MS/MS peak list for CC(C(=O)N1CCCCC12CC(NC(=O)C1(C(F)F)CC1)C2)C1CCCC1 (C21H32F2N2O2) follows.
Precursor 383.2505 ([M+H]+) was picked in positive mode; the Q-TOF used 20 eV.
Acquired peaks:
large, >30%: [259.1624,383.2508]
medium, 5-30%: [97.1013,124.1125,241.1517]
Ion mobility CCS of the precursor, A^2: 194.4
